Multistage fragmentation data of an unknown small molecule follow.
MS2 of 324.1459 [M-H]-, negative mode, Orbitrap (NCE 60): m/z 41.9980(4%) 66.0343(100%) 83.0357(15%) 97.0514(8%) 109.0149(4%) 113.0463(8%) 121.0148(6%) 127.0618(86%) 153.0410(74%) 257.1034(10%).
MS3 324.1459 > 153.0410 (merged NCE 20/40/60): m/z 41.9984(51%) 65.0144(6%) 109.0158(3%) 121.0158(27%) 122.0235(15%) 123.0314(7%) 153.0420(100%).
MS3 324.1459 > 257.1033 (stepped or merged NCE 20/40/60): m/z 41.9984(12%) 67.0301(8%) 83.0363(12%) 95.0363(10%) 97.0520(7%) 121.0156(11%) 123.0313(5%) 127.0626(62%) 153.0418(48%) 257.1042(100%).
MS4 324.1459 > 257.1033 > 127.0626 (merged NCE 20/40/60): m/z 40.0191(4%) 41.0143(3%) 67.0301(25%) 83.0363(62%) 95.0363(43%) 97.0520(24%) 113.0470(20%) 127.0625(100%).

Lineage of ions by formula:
C17H18N5O2- -(C12H13N)-> C5H5N4O2-
C17H18N5O2- -(C4H5N)-> C13H13N4O2- -(C9H6O)-> C4H7N4O-
- Formula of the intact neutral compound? C17H19N5O2
- Predicted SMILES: COCc1nc(NC(=O)CC(c2ccccc2)n2cccc2)n[nH]1
